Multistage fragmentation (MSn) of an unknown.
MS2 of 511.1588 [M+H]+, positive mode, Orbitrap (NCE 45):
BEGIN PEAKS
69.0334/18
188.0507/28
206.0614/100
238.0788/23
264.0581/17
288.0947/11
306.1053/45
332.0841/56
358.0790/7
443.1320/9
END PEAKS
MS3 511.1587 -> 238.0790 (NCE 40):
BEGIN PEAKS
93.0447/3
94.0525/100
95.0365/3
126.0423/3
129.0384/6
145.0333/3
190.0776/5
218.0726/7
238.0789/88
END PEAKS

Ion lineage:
C26H22F3N4O4+ -(C15H12FNO3)-> C11H10F2N3O+
FORMULA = C26H21F3N4O4
NAME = Altiratinib
SMILES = c1(NC(=O)C2(C(=O)Nc3cc(F)c(Oc4ccnc(NC(=O)C5CC5)c4)cc3F)CC2)ccc(F)cc1
